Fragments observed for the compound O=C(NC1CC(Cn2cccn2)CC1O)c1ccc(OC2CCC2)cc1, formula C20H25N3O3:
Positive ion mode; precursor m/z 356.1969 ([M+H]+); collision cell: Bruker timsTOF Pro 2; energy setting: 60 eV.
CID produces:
[
<mz>69.045</mz><i>0.054</i> [C3H5N2+]
<mz>77.039</mz><i>0.095</i> [C6H5+]
<mz>79.055</mz><i>0.095</i> [C6H7+]
<mz>93.034</mz><i>0.236</i> [C6H5O+]
<mz>121.029</mz><i>1.000</i> [C7H5O2+]
]
